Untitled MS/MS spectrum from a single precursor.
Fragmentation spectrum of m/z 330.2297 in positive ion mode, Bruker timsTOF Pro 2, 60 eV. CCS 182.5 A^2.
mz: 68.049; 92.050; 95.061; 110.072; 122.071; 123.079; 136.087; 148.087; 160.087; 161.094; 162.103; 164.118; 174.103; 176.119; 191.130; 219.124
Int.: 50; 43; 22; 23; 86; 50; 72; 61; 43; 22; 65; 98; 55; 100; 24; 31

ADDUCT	[M+H]+
FORMULA	C18H27N5O
SMILES	C1C(c2n[nH]c(C3CC3)n2)CCCN1C(=O)NCC1CC=CCC1
NAME	N-[(cyclohex-3-en-1-yl)methyl]-3-(5-cyclopropyl-1H-1,2,4-triazol-3-yl)piperidine-1-carboxamide
